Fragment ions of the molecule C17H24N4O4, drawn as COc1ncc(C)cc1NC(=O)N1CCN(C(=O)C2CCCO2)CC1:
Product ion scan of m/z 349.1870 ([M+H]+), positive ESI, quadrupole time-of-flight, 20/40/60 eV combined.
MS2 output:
abundant, >30% | 71.050 113.071 150.043 165.066 185.129 211.108 349.188
less abundant, 5-30% | 87.093 105.045 157.061 167.119 181.098 183.113
low abundance, <5% | 79.042 94.053 106.053 122.048 133.040 137.071 199.145
Ion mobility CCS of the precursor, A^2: 180.2
